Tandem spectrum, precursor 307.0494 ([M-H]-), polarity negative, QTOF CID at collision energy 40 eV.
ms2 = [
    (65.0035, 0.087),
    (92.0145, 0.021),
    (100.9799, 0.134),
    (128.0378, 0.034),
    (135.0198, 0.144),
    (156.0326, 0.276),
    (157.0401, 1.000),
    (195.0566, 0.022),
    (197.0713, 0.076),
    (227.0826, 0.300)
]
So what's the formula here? C14H13ClN2O4
Identify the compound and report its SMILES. O=C(Nc1ccnc(OC2CCOC2)c1)c1ccoc1Cl
Exam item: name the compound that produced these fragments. 2-chloro-N-[2-(oxolan-3-yloxy)pyridin-4-yl]furan-3-carboxamide
